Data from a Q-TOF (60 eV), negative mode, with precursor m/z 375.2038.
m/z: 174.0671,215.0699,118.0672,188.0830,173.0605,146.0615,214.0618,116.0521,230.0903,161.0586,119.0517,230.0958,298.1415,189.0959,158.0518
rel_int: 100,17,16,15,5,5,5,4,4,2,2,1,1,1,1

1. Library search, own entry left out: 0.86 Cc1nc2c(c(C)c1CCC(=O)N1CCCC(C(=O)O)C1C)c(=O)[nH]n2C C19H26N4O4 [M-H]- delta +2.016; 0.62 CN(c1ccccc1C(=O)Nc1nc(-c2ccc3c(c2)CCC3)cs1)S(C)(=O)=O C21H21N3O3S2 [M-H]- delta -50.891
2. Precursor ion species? [M-H]-
3. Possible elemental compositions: C19H28N4O4 (+0.1 ppm), C12H25F5N8 (-3.1 ppm), C19H31ClF2N2O (+4.7 ppm), C12H28ClF3N8 (+8.8 ppm), C20H26F2N4O (+9.6 ppm); 42 CHNOPSFCl formulas within 10 ppm
4. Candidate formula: C19H28N4O4
5. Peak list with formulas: 188.0830 C10H10N3O-; 174.0671 C9H8N3O-; 118.0672 C8H8N-
6. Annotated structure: Cc1nc2c(c(C)c1CCC(=O)N1CCCC(OCCO)C1)c(=O)[nH]n2C
